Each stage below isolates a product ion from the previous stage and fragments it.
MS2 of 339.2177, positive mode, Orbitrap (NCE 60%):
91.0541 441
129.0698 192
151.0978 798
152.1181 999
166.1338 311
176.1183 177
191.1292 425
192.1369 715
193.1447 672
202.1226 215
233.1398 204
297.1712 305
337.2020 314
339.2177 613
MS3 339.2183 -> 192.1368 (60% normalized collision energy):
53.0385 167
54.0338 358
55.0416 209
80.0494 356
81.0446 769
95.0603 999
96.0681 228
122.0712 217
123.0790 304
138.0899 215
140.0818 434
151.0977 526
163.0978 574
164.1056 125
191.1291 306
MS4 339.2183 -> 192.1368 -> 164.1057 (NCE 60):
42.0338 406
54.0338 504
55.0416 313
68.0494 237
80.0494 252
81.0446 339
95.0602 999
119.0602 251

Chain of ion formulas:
C20H27N4O+ -(C10H11O)-> C10H16N4+ -(C2H4)-> C8H12N4+
{"adduct": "[M+H]+", "formula": "C20H26N4O", "smiles": "Cc1nc(N2CCCC2)nc(C)c1NC(=O)CCCc1ccccc1"}
